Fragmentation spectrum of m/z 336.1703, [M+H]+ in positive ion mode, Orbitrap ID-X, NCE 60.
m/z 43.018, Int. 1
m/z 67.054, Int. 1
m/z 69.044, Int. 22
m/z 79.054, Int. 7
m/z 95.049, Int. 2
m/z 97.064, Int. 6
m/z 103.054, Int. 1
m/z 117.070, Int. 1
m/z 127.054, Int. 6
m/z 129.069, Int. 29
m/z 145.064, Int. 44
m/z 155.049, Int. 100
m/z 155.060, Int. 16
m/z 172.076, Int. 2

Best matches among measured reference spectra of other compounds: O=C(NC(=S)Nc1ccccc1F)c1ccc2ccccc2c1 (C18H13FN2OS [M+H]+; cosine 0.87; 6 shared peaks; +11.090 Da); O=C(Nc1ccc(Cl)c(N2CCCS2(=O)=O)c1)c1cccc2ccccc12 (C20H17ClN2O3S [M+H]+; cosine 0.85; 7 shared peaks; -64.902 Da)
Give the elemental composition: C20H21N3O2
Label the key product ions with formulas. 155.049 C11H7O+, 129.069 C10H9+, 127.054 C10H7+, 97.064 C6H9O+, 79.054 C6H7+, 69.044 C3H5N2+
Inferred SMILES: O=C(NC1CC(Cn2ccnc2)CC1O)c1ccc2ccccc2c1
